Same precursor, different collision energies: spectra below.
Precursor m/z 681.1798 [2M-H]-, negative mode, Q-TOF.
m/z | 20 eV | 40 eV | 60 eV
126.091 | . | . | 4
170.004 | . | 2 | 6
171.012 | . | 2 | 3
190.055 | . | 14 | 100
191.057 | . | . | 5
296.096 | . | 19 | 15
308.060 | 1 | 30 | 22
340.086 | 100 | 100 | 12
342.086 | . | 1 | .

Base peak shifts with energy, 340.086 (C15H18NO6S-) first, then 190.055 (C7H12NO3S-) at the top of the ramp.
Q: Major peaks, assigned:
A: 340.086 C15H18NO6S-; 308.060 C14H14NO5S-; 296.096 C14H18NO4S-; 190.055 C7H12NO3S-
Q: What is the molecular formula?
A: C15H19NO6S
Q: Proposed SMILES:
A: c1(OC)ccc(C(=O)O)cc1S(=O)(=O)NC12CC1COC2(C)C
